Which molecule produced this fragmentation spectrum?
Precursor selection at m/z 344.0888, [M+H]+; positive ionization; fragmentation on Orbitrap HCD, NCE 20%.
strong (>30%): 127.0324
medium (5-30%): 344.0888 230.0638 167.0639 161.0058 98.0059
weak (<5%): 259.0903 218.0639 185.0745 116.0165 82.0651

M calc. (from [M+H]+): 344.0888 - 1.0073 = 343.0815 Da
The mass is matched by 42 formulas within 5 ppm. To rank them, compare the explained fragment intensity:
C17H17N3OS2 +0.6 ppm, 100%
C16H19ClFNO2S +1.8 ppm, 100%
C14H18FN3O2S2 -2.7 ppm, 100%
C14H15F2N3O3S +3.8 ppm, 100%
Equal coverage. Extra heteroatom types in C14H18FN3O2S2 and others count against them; C17H17N3OS2 stands (+0.6 ppm, RDBE 11).
Fragment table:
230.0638 C13H12NOS+, loss of C4H6N2S
218.0639 C12H12NOS+, loss of C5H6N2S
167.0639 C8H11N2S+, loss of C9H7NOS
161.0058 C9H5OS+, loss of C8H13N3S
127.0324 C5H7N2S+, loss of C12H11NOS
98.0059 C4H4NS+, loss of C13H14N2OS
82.0651 C5H8N+, loss of C12H10N2OS2
Substructure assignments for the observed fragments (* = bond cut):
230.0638 *CCC(*)CNC(=O)c1csc2ccccc12
218.0639 *CC(*)CNC(=O)c1csc2ccccc12
167.0639 *CC1CCN1Cc1nccs1
161.0058 *C(=O)c1csc2ccccc12
Conclusion: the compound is O=C(NCC1CCN1Cc1nccs1)c1csc2ccccc12, formula C17H17N3OS2.
